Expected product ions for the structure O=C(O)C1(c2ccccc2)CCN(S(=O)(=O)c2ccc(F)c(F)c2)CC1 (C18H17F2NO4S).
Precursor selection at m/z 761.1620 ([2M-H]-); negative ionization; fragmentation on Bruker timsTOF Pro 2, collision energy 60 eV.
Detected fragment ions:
pico m/z 64.970, int. 50 (HO2S-); pico m/z 158.096, int. 29 (C11H12N-); pico m/z 167.068, int. 22; pico m/z 176.983, int. 999 (C6H3F2O2S-); pico m/z 224.076, int. 73; pico m/z 272.126, int. 94
CCS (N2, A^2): 248.9
